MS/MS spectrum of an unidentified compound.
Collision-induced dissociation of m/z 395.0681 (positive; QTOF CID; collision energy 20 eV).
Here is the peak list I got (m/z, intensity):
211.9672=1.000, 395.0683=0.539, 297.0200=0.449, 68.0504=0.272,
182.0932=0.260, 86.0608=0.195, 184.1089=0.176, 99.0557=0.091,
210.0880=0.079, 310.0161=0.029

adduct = [M+H]+
formula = C17H16Cl2N4O3
smiles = CCc1nnc(C2CC(O)CN2C(=O)c2[nH]c3ccc(Cl)cc3c2Cl)o1
